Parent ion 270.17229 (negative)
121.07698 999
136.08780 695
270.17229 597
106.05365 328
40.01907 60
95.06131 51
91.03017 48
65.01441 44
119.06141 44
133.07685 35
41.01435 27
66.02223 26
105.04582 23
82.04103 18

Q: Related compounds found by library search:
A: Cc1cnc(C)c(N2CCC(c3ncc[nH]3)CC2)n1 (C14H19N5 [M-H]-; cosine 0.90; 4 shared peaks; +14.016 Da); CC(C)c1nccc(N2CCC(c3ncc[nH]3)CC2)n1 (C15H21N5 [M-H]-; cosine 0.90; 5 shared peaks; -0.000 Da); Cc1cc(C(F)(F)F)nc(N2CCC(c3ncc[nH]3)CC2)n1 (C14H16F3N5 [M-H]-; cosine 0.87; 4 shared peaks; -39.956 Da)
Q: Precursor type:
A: [M-H]-
Q: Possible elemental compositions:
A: C15H21N5 (-0.5 ppm), C14H25NO4 (+4.5 ppm), C12H22FN5O (-4.7 ppm)
Q: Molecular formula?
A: C15H21N5
Q: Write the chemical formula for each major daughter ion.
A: 136.08780 C7H10N3-, 121.07698 C7H9N2-, 106.05365 C6H6N2-, 95.06131 C5H7N2-, 40.01907 C2H2N-
Q: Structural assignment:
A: CCc1cc(N2CCC(c3ncc[nH]3)CC2)nc(C)n1
Q: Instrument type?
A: Orbitrap ID-X, MSn scans merged into one pseudo-MS2
Q: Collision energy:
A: merged NCE 20/40/45/60
